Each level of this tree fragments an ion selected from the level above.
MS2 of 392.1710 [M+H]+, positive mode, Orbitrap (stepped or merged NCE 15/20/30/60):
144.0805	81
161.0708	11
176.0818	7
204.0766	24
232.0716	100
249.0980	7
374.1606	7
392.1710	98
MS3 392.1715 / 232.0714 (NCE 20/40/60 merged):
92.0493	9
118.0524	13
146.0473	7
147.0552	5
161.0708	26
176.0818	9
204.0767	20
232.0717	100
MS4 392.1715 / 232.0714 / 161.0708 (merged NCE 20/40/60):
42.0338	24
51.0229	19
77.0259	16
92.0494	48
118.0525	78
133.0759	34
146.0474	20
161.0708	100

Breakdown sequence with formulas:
C21H22N5O3+, minus C10H12N2 gives C11H10N3O3+
{"formula": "C21H21N5O3", "name": "N-[2-(1H-INDOL-3-YL)ETHYL]-1,3,7-TRIMETHYL-2,4-DIOXO-1H,2H,3H,4H-PYRIDO[2,3-D]PYRIMIDINE-5-CARBOXAMIDE", "smiles": "Cc1cc(C(=O)NCCc2c[nH]c3ccccc23)c2c(=O)n(C)c(=O)n(C)c2n1"}
